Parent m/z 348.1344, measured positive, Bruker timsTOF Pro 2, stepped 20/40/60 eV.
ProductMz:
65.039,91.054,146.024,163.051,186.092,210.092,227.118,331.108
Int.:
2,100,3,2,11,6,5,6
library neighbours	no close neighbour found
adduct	[M+H]+
neutral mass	347.1270
formula	C20H17N3O3
precursor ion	C20H18N3O3+
fragments	331.108 C20H15N2O3+; 186.092 C12H12NO+; 146.024 C8H4NO2+; 91.054 C7H7+
neutral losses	H3N (ammonia) to 331.108
diagnostic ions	91.054 = benzyl/tropylium
rdbe	14
smiles	NC(=O)c1ccccc1NC(=O)c1ccc(OCc2ccccc2)nc1
